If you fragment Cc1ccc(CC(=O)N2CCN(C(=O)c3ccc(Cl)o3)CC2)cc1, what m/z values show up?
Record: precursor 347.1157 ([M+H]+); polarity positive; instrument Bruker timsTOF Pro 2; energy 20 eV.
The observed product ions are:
m/e	relative abundance
215.059	1.000
347.116	0.151
105.070	0.139
172.016	0.058
Collision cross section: 186.5
